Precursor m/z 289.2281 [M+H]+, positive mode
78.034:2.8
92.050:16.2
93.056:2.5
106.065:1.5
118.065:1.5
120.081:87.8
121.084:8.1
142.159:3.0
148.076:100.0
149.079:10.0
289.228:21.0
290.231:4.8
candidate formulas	C15H29FN2O2 (-1.7 ppm), C18H28N2O (+2.3 ppm), C11H25FN8 (+7.6 ppm); 6 CHNOPSFCl formulas within 10 ppm
formula	C18H28N2O
smiles	C(CCC(=O)N1CCCC1C(C)(C)CC)c1ccccn1
name	1-[2-(2-methylbutan-2-yl)pyrrolidin-1-yl]-4-(pyridin-2-yl)butan-1-one
instrument	Bruker timsTOF Pro 2
collision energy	20/40/60 eV combined
ccs	172.2
